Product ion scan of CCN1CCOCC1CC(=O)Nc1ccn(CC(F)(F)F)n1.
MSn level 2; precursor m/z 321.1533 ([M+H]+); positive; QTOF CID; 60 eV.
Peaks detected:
- +++ (> 30 %): 84.0815, 114.0919
- ++ (5–30 %): 86.0971
- + (≤ 5 %): 85.0530, 86.0605
